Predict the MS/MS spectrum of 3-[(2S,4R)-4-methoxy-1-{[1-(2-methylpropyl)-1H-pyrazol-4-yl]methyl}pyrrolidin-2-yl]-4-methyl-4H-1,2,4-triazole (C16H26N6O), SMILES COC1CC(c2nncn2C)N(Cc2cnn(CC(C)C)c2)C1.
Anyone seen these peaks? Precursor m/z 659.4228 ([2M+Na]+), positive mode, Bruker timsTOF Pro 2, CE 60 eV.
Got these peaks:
**Major (above 30% of base peak)** 341.206 [C16H26N6NaO+]
**Moderate (5-30%)** 106.038 [C3H5N3Na+] 137.107 [C8H13N2+] 258.158 [C13H21N3NaO+]
